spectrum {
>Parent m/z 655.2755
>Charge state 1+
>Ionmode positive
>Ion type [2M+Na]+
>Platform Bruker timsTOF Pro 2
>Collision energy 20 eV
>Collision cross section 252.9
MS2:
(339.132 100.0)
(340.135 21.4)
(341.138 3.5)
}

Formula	C17H20N2O4
